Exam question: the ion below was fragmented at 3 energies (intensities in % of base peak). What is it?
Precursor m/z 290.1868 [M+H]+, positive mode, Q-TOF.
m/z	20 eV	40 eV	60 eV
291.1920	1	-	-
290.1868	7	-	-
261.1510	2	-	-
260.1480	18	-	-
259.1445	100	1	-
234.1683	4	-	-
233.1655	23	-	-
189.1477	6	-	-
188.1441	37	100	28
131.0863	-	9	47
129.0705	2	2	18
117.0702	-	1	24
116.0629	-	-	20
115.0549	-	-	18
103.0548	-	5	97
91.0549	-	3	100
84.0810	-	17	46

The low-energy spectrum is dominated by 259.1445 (C15H19N2O2+), the high-energy spectrum by 91.0549 (C7H7+).
Q: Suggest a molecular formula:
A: C16H23N3O2
Q: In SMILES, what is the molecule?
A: c1ccccc1C1CCN(C(C)C(=O)NC(=O)NC)CC1
